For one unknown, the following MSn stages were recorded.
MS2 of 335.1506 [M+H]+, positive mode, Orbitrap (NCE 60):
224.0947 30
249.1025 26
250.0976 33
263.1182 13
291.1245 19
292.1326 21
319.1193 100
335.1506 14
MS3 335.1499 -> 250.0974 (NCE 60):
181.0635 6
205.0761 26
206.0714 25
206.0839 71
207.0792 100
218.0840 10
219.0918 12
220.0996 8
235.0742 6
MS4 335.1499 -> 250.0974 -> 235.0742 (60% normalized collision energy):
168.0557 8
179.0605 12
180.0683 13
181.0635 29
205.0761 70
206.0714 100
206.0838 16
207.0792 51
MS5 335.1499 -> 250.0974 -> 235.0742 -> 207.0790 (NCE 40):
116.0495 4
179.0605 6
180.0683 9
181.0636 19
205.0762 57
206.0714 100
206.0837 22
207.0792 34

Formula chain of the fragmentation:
C19H19N4O2+ -(C4H7NO)-> C15H12N3O+ -(CH3)-> C14H9N3O+ -(CO)-> C13H9N3+
Which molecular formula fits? C19H18N4O2. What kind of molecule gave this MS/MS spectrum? Organoheterocyclic compounds > Benzimidazoles > Phenylbenzimidazoles. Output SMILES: COc1ccc(-c2nc3ccc(C4=NNC(=O)CC4C)cc3[nH]2)cc1. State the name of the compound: pimobendan.
